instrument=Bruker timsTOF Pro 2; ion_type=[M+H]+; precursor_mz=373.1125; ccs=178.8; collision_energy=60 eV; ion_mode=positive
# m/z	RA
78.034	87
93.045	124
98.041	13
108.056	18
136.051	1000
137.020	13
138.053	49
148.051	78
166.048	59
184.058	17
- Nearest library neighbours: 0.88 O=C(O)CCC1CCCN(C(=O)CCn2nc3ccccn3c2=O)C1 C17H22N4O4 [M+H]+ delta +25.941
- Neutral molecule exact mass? 372.1045
- Which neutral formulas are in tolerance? C15H15F3N4O4 (+1.8 ppm), C9H20ClF3N4O6 (+7.7 ppm), C25H18ClF (-7.7 ppm), C21H21FOS2 (+9.2 ppm); 130 CHNOPSFCl formulas within 10 ppm
- Anyone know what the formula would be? C15H15F3N4O4
- Assigned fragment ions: 166.048 C6H7F3NO+, 138.053 C5H7F3N+, 78.034 C5H4N+
- Output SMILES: O=C(O)C1CN(C(=O)CCn2nc3ccccn3c2=O)CC1C(F)(F)F
